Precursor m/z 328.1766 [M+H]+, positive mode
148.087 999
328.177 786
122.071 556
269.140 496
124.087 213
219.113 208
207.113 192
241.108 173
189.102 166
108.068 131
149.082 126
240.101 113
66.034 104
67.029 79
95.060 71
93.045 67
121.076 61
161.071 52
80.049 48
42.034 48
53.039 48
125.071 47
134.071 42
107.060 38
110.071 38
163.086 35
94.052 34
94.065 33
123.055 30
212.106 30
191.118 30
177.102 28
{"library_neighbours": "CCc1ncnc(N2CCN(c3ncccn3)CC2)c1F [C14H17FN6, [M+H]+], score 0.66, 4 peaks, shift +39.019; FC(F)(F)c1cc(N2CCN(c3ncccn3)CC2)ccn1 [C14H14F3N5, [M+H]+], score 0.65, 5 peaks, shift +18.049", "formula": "C17H21N5O2", "fragments": "148.087 C8H10N3+; 124.087 C6H10N3+; 122.071 C6H8N3+", "smiles": "Cc1ccc(N2CC(N(C)C(=O)c3noc4c3CCCC4)C2)nn1", "instrument": "Orbitrap ID-X, MSn scans merged into one pseudo-MS2", "collision_energy": "merged NCE 20/30/40/60"}
